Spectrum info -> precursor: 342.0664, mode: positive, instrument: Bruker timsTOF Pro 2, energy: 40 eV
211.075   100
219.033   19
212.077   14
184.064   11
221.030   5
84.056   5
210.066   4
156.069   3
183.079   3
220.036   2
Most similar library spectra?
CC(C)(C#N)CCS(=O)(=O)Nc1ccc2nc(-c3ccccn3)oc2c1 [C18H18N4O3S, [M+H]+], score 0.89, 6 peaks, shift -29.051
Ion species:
[M+H]+
Formulas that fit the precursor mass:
C9H16ClF4N3O2S (+1.0 ppm), C15H11N5O3S (+2.5 ppm), C13H13F5NO2P (-3.8 ppm), C16H4FN9 (+5.1 ppm), C15H8FN5O4 (+9.1 ppm); 103 CHNOPSFCl formulas within 10 ppm
What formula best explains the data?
C15H11N5O3S
Which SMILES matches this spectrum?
O=S(=O)(Nc1ccc2nc(-c3ccccn3)oc2c1)c1c[nH]cn1
